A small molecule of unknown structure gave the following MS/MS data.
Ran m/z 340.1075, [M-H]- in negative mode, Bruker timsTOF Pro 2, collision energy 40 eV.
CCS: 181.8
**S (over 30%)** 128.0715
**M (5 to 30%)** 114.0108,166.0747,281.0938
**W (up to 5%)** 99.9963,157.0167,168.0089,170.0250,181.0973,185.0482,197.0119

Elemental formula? C15H20ClN3O4. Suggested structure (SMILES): CN(CC(=O)N1CCC(C(=O)O)CC1)C(=O)c1cc(Cl)cn1C.
